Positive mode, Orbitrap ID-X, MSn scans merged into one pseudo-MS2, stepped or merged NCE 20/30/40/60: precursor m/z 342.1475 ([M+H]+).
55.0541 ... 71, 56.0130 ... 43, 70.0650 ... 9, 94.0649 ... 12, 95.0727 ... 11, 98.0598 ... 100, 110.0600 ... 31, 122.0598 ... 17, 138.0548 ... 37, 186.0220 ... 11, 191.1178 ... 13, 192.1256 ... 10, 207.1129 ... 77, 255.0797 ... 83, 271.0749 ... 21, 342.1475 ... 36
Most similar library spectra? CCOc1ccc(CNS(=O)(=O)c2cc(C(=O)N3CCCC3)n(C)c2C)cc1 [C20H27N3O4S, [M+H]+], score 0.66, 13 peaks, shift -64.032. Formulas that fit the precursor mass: C18H19F4NO (-0.2 ppm), C16H16FN7O (+0.5 ppm), C15H23N3O4S (-2.1 ppm), C17H24ClNO4 (+2.5 ppm), C15H29ClFNS2 (-3.4 ppm); 27 CHNOPSFCl formulas within 5 ppm. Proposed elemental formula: C15H23N3O4S. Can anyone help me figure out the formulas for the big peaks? 255.0797 C11H15N2O3S+; 98.0598 C5H8NO+; 55.0541 C4H7+. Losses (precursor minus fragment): C4H9NO (morpholine) to 255.0797. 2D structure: C1CN(S(=O)(=O)c2cc(C(=O)N3CCCC3)n(C)c2C)CCO1. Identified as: 4-{[1,2-DIMETHYL-5-(PYRROLIDINE-1-CARBONYL)-1H-PYRROL-3-YL]SULFONYL}MORPHOLINE.
